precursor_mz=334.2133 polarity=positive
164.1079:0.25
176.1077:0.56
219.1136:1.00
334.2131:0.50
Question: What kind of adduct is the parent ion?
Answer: [M+H]+
Question: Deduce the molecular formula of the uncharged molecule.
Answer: C18H27N3O3
Question: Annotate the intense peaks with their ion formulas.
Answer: 219.1136 C12H15N2O2+; 176.1077 C11H14NO+; 164.1079 C10H14NO+
Question: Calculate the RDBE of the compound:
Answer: 7
Question: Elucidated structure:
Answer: CCOC1CC(NC(=O)NCc2ccccc2N2CCOCC2)C1
Question: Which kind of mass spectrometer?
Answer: Bruker timsTOF Pro 2
Question: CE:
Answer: 20 eV
Question: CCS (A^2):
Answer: 184.1
